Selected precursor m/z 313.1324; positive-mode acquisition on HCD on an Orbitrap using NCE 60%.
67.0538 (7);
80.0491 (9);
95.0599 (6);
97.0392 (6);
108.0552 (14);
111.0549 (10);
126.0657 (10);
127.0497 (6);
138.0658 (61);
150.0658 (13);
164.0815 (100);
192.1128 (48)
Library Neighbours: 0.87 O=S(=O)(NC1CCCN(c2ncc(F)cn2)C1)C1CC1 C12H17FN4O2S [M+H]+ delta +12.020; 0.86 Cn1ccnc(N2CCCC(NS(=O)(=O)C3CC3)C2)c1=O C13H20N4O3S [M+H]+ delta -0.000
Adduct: [M+H]+
Candidate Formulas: C11H22F2N4S2 (-0.9 ppm), C13H20N4O3S (-1.6 ppm), C12H24O7S (+2.7 ppm); 18 CHNOPSFCl formulas within 5 ppm
Formula: C13H20N4O3S
Fragments: 192.1128 C10H14N3O+; 164.0815 C8H10N3O+; 150.0658 C7H8N3O+; 138.0658 C6H8N3O+; 126.0657 C5H8N3O+; 111.0549 C5H7N2O+; 108.0552 C5H6N3+; 80.0491 C5H6N+
Rdbe: 6
Smiles: COc1nccnc1N1CCCC(NS(=O)(=O)C2CC2)C1
